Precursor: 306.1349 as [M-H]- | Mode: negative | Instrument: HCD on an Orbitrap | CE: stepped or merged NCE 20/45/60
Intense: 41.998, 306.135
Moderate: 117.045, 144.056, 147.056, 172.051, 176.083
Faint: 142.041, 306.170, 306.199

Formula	C17H17N5O
Smiles	Cc1cc(C(=O)NCc2nc3ccccc3[nH]2)nc(C2CC2)n1
